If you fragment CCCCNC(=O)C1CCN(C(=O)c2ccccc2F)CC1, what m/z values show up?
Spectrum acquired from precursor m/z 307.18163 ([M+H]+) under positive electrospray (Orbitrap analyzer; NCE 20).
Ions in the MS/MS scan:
74.09634/23 123.02406/53 124.11204/11 158.06007/3 167.15430/6 206.09754/72 234.09259/55 307.18157/100
